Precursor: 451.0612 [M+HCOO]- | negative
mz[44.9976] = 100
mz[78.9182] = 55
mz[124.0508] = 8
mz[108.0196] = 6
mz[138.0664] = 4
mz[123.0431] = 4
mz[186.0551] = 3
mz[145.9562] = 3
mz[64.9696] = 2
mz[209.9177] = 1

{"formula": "C17H19BrN4O3", "fragments": "124.0508 C5H6N3O-, 108.0196 C4H2N3O-, 78.9182 Br-", "smiles": "c1c(NC(C)=O)cnn1C1CCN(C(=O)c2cc(OC)ccc2Br)C1", "instrument": "Orbitrap ID-X", "collision_energy": "NCE 60%"}
